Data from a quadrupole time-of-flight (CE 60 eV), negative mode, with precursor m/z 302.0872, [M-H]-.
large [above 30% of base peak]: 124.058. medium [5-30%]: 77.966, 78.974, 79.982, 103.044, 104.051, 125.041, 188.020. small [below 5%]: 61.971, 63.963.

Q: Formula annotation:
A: C13H18FNO4S
Q: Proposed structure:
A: Cc1cc(F)cc(S(=O)(=O)NCC(C(=O)O)C(C)C)c1
